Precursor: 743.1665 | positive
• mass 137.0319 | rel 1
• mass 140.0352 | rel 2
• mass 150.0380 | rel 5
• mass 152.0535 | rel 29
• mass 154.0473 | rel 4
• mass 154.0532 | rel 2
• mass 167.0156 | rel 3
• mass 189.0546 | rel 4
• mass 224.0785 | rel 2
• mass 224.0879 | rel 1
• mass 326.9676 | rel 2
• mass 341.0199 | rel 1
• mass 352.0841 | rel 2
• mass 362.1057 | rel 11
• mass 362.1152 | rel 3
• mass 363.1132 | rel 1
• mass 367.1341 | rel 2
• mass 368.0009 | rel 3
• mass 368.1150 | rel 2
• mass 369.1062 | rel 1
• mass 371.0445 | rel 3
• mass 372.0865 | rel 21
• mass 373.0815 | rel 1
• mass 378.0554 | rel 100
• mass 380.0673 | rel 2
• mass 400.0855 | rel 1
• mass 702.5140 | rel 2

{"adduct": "[2M+H]+", "formula": "C17H16F3NO3S", "groups": "amide, methoxy, benzene ring, thiophene, trifluoromethyl", "smiles": "COc1ccc(CNC(=O)c2cc3c(s2)CCOC3)c(C(F)(F)F)c1", "name": "N-{[4-methoxy-2-(trifluoromethyl)phenyl]methyl}-4H,6H,7H-thieno[3,2-c]pyran-2-carboxamide", "instrument": "Bruker timsTOF Pro 2", "collision_energy": "stepped 20/40/60 eV", "ccs": "249.7"}
